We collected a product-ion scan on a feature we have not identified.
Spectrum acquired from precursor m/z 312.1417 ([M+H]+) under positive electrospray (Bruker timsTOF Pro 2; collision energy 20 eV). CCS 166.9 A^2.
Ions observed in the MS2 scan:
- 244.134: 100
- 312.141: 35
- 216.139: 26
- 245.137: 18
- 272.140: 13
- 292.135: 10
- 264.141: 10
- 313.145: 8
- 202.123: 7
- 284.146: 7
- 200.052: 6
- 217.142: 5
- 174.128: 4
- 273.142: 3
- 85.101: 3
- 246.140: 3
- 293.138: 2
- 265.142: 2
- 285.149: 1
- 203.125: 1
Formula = C16H19F2NO3
Name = 1-[3-(difluoromethoxy)-2-methylphenyl]-3,3-diethylpyrrolidine-2,5-dione
Smiles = CCC1(CC)CC(=O)N(c2cccc(OC(F)F)c2C)C1=O
